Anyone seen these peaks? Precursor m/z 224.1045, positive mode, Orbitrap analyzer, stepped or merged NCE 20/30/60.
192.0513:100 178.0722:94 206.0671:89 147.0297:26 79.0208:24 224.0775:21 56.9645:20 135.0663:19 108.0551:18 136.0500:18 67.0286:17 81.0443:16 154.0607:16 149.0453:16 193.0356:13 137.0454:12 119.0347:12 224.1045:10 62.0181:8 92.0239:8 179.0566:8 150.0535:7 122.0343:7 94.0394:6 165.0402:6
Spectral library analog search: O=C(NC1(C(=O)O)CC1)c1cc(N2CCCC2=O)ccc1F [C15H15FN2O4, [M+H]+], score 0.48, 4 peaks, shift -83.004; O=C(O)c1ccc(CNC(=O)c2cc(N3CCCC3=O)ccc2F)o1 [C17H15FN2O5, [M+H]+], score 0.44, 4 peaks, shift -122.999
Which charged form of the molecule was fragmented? [M+Na]+
Possible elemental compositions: C13H15NO (-0.4 ppm)
Provide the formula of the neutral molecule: C13H15NO
Assign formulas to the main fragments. 135.0663 C6H10NNaO+; 119.0347 C5H6NNaO+; 92.0239 C4H5NaO+
Chemical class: Cinnamic acids and derivatives
Identify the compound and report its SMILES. O=C(C=Cc1ccccc1)N1CCCC1
Can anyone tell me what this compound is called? 1-Cinnamoylpyrrolidine
Isolated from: Piper nigrum, Piper wightii, Piper taiwanense, among others
